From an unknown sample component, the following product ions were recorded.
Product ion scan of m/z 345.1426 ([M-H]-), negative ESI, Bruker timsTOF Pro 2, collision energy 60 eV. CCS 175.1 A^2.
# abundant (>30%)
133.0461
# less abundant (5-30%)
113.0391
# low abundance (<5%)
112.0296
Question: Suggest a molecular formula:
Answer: C16H21F3N2O3
Question: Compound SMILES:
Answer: CC(NC(=O)NC1COCC1O)C(C)c1ccccc1C(F)(F)F
Question: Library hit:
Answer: 3-(4-hydroxyoxolan-3-yl)-1-{3-[2-(trifluoromethyl)phenyl]butan-2-yl}urea
